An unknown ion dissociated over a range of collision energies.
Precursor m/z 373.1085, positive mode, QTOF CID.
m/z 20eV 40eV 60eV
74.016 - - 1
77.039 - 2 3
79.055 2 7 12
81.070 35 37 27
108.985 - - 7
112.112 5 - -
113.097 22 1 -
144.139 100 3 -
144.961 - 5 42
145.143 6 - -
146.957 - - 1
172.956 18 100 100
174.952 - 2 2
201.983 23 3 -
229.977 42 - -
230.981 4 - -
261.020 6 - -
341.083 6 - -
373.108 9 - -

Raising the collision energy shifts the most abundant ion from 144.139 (C8H18NO+) to 172.956 (C7H3Cl2O+).
Adduct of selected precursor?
[M+H]+
What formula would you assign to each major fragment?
229.977 C9H6Cl2NO2+; 201.983 C8H6Cl2NO+; 172.956 C7H3Cl2O+; 144.961 C6H3Cl2+; 144.139 C8H18NO+; 113.097 C7H13O+; 81.070 C6H9+; 79.055 C6H7+
What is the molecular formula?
C17H22Cl2N2O3
Give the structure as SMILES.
COC1CCC(N(C)C(=O)CNC(=O)c2ccc(Cl)c(Cl)c2)CC1
Any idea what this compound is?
2-[(3,4-dichlorophenyl)formamido]-N-(4-methoxycyclohexyl)-N-methylacetamide
